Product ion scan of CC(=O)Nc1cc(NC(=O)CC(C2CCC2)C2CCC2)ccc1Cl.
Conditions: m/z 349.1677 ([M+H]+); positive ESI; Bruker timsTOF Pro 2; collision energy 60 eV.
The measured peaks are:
108.068 100
81.070 49 C6H9+
143.037 37 C6H8ClN2+
79.055 28 C6H7+
67.055 17 C5H7+
134.048 15 C7H6N2O+
148.063 11 C8H8N2O+
90.034 10 C6H4N+
77.039 10 C6H5+
126.011 9 C6H5ClN+
95.085 6 C7H11+
114.011 6
107.060 5 C6H7N2+
156.022 5 C7H7ClNO+
99.000 4
